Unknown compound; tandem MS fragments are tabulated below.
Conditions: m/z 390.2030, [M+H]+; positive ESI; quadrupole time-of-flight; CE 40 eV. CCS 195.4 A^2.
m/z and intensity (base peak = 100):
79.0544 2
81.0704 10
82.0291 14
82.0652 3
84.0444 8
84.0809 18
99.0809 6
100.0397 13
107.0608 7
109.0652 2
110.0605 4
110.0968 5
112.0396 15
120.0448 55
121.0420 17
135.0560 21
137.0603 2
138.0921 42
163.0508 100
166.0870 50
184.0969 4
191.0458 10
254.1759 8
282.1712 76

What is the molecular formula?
C20H27N3O5
In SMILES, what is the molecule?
O=C(CCc1nc(-c2ccco2)no1)N1CCC(OCC2CCCCO2)CC1
